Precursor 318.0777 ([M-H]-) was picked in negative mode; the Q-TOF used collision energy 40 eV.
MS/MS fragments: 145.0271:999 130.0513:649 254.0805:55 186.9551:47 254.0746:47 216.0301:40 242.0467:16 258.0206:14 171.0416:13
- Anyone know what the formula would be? C14H16F3NO2S
- Notes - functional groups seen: amide, benzene ring, trifluoromethyl
- SMILES: FC(F)(F)c1cccc(C(=O)NCC2(S(C)=O)CCC2)c1
